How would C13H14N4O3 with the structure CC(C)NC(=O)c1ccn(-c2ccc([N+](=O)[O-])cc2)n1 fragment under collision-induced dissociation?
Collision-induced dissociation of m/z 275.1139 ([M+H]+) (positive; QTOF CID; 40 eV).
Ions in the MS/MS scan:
# HIGH
216.041,170.048
# MID
157.040
# LOW
130.053,115.042
